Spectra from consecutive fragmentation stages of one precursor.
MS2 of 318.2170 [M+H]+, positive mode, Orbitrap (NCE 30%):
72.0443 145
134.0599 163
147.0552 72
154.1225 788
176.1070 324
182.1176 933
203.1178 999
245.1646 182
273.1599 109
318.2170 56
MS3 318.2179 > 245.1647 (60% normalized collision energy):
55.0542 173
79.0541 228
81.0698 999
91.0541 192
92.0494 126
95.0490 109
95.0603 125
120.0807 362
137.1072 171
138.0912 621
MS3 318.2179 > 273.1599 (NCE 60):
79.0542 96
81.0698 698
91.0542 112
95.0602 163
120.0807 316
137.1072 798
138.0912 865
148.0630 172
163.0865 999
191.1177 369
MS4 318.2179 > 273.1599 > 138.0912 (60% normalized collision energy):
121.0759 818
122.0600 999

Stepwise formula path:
C18H28N3O2+ -(C3H7NO)-> C15H21N2O+
C18H28N3O2+ -(C2H7N)-> C16H21N2O2+ -(C8H9NO)-> C8H12NO+
{"formula": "C18H27N3O2", "smiles": "CC(C)c1cncc(NC(=O)C2CCC(C(=O)N(C)C)CC2)c1"}
